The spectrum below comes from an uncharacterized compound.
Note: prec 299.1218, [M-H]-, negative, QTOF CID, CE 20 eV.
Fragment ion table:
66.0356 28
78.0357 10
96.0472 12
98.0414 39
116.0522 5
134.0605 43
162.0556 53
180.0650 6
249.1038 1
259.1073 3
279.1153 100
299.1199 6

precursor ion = C14H17F2N2O3-
formula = C14H18F2N2O3
smiles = COc1cccc(CNC(=O)N2CC(F)(F)CC2CO)c1
name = 4,4-difluoro-2-(hydroxymethyl)-N-[(3-methoxyphenyl)methyl]pyrrolidine-1-carboxamide
